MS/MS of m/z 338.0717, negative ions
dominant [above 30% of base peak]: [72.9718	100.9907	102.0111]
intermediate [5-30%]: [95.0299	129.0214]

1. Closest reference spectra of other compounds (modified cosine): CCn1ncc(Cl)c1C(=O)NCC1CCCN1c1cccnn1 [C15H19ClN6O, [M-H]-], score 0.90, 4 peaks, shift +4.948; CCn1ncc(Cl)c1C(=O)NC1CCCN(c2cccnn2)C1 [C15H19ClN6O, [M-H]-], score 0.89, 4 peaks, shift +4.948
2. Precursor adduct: [M-H]-
3. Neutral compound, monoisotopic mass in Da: 339.0786
4. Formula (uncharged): C15H15ClFN3O3
5. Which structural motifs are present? carboxylic acid, amide, benzene ring, pyrazole, aryl fluoride, aryl chloride
6. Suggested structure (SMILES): C(C)n1ncc(Cl)c1C(=O)NC(CC(=O)O)c1ccc(F)cc1
7. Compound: 3-[(4-chloro-1-ethyl-1H-pyrazol-5-yl)formamido]-3-(4-fluorophenyl)propanoic acid
8. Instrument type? Bruker timsTOF Pro 2
9. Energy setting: 60 eV
10. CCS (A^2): 175.7
